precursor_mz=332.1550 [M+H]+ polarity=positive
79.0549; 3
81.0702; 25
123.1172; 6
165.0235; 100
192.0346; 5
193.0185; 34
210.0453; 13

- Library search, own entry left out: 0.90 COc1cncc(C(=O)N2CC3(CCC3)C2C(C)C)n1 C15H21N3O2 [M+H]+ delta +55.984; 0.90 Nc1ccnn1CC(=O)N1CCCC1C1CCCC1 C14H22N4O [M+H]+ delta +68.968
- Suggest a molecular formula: C16H21N5OS
- Which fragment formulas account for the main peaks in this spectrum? 210.0453 C7H8N5OS+, 193.0185 C7H5N4OS+, 165.0235 C6H5N4S+, 123.1172 C9H15+, 81.0702 C6H9+
- Which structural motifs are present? amide; thiazole
- Molecule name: N-(1-{bicyclo[2.2.1]heptan-2-yl}ethyl)-2-[2-(4H-1,2,4-triazol-3-yl)-1,3-thiazol-4-yl]acetamide
- Tentative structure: CC(NC(=O)Cc1csc(-c2nnc[nH]2)n1)C1CC2CCC1C2
- Instrument: Bruker timsTOF Pro 2
- CE: 40 eV
- CCS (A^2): 185.5
